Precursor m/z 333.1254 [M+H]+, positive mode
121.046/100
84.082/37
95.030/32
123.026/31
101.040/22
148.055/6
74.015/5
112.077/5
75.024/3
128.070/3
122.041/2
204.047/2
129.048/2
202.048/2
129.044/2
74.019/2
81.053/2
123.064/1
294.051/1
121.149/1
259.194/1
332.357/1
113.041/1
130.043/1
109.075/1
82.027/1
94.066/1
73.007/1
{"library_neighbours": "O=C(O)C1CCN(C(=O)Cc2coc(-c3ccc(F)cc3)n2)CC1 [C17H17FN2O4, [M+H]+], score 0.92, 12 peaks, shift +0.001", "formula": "C17H17FN2O4", "fragments": "148.055 C9H7FN+, 112.077 C6H10NO+, 95.030 C6H4F+, 84.082 C5H10N+, 74.015 C6H2+", "diagnostic_ions": "84.082 = tetrahydropyridinium (piperidine type)", "smiles": "O=C(O)C1CCCN(C(=O)Cc2coc(-c3ccc(F)cc3)n2)C1", "name": "(3S)-1-{2-[2-(4-fluorophenyl)-1,3-oxazol-4-yl]acetyl}piperidine-3-carboxylic acid", "instrument": "Bruker timsTOF Pro 2", "collision_energy": "60 eV", "ccs": "175.9"}
